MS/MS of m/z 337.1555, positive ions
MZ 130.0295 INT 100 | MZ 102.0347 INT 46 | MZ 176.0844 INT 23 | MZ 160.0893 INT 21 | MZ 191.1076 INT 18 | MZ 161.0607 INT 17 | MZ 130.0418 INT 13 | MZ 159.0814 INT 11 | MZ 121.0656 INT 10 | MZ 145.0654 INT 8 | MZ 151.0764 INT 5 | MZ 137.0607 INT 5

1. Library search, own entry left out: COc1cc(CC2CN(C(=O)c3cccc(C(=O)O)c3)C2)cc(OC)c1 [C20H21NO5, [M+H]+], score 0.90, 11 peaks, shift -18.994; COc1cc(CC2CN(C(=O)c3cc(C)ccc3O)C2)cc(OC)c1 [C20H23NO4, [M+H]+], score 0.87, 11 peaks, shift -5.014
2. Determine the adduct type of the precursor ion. [M+H]+
3. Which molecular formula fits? C20H20N2O3
4. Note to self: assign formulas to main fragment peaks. 191.1076 C12H15O2+, 176.0844 C11H12O2+, 160.0893 C11H12O+, 130.0295 C8H4NO+, 102.0347 C7H4N+
5. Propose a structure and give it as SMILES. COc1cc(CC2CN(C(=O)c3ccc(C#N)cc3)C2)cc(OC)c1
6. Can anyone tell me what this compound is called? 4-{3-[(3,5-dimethoxyphenyl)methyl]azetidine-1-carbonyl}benzonitrile
7. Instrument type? Bruker timsTOF Pro 2
8. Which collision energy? 40 eV
9. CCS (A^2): 179.5
